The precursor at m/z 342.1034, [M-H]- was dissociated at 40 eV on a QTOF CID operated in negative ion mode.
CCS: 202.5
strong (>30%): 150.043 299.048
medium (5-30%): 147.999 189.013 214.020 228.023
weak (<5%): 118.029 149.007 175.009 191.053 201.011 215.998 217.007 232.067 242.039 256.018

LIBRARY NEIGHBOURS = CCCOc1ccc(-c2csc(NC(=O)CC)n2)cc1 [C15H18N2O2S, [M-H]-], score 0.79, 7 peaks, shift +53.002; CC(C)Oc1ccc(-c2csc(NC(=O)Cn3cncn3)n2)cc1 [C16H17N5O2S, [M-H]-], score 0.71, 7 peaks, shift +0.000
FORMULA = C16H17N5O2S
FRAGMENTS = 299.048 C13H9N5O2S-, 189.013 C9H5N2OS-
RDBE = 11
NAME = 1-methyl-N-{4-[4-(propan-2-yloxy)phenyl]-1,3-thiazol-2-yl}-1H-1,2,3-triazole-5-carboxamide
SMILES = CC(C)Oc1ccc(-c2csc(NC(=O)c3cnnn3C)n2)cc1
